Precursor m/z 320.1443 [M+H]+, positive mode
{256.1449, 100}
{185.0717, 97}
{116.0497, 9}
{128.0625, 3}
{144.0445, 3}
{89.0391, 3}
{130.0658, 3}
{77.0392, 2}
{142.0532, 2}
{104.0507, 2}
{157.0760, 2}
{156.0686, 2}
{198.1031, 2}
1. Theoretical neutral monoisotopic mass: 319.1354
2. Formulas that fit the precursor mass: C15H26ClNO2S (-0.8 ppm), C16H21N3O2S (+4.9 ppm), C13H25N3O2S2 (-5.6 ppm), C12H25Cl2F2N3 (-7.3 ppm); 42 CHNOPSFCl formulas within 10 ppm
3. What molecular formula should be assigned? C16H21N3O2S
4. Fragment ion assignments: 256.1449 C15H18N3O+, 185.0717 C11H9N2O+
5. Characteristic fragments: 77.0392 = phenyl
6. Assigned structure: Cc1nn(-c2ccccc2)cc1C(=O)N(C)C(C)CS(C)=O
7. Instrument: Bruker timsTOF Pro 2
8. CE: 20/40/60 eV combined
9. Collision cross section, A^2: 177.3
